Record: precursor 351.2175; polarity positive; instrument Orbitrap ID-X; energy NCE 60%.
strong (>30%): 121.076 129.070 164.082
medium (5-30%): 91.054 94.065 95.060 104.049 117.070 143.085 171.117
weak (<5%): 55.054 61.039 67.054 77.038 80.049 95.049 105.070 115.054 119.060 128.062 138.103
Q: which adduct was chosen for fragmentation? [M+H]+. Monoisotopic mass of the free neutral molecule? 350.2107. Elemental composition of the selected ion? C21H27N4O+. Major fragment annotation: 164.082 C8H10N3O+; 129.070 C10H9+; 121.076 C7H9N2+. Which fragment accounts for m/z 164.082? C8H10N3O+. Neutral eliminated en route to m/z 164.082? C13H17N. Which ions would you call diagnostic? 91.054 = benzyl/tropylium. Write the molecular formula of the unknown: C21H26N4O. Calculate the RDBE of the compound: 11. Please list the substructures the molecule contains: urea; benzene ring; imidazole. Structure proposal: O=C(NC1CCc2nc[nH]c2C1)NC1C2CCC1Cc1ccccc1C2. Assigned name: 1-(4,5,6,7-tetrahydro-1H-1,3-benzodiazol-5-yl)-3-{tricyclo[8.2.1.0,3,8]trideca-3,5,7-trien-13-yl}urea.
